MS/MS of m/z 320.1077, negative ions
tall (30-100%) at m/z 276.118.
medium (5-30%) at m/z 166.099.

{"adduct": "[M-H]-", "neutral_mass": "321.1147", "formula": "C15H19N3O3S", "precursor_ion": "C15H18N3O3S-", "rdbe": "8", "groups": "carboxylic acid; tertiary amine; piperidine; thiophene", "smiles": "Cc1noc(C2CCCN(Cc3cc(C(=O)O)sc3C)C2)n1", "instrument": "Bruker timsTOF Pro 2", "collision_energy": "20 eV", "ccs": "251.2"}
